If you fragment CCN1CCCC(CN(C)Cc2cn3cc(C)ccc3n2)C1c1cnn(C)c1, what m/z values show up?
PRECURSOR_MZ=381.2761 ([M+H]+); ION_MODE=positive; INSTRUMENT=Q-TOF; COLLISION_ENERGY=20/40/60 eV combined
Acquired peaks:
BIG PEAKS (above 30% of base peak): m/z 145.077,188.119
MID-SIZE PEAKS (5-30%): m/z 381.277,119.061
SMALL PEAKS (below 5%): m/z 206.166
Ion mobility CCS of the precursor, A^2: 193.5
